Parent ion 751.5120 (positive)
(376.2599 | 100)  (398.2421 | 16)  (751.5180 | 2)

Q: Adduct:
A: [2M+H]+
Q: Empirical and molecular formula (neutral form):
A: C21H33N3O3
Q: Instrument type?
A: Bruker timsTOF Pro 2
Q: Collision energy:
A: 20 eV
Q: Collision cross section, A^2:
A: 282.7
